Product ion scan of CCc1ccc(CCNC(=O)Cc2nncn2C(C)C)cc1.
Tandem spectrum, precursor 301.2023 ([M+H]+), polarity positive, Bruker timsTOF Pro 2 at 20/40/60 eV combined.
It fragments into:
strong (>30%): 301.203 259.156 133.102 105.070
medium (5-30%): 150.129 103.055 91.055 82.041 79.055 77.040
weak (<5%): 241.145 131.086 117.071 110.036
CCS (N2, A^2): 174.9
